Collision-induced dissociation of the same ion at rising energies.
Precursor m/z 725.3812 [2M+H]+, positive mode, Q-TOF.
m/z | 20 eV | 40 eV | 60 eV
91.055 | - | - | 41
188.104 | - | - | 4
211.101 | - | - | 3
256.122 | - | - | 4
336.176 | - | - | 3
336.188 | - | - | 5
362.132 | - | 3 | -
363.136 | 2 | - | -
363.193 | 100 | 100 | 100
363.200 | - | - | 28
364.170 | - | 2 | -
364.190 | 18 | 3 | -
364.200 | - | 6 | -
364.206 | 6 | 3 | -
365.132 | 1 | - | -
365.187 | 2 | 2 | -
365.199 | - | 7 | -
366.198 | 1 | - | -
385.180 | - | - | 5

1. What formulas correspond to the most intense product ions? 363.193 C20H23N6O+, 91.055 C7H7+
2. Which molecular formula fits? C20H22N6O
3. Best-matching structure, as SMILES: O=C1CC(CNc2ncnc3c2ncn3C2CC2)CN1Cc1ccccc1
